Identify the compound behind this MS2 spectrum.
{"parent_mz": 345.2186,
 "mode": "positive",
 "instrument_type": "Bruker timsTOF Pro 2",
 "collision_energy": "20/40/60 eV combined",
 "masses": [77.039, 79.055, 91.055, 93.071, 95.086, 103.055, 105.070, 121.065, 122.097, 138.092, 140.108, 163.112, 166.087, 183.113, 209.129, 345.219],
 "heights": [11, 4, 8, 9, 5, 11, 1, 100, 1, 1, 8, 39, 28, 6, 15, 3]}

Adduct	[M+H]+
Formula	C20H28N2O3
Groups	urea, benzene ring, pyrrolidine
Name	N-{1-[4-(propan-2-yloxy)phenyl]ethyl}-10-oxa-4-azatricyclo[5.2.1.0,2,6]decane-4-carboxamide
Smiles	CC(C)Oc1ccc(C(C)NC(=O)N2CC3C4CCC(O4)C3C2)cc1
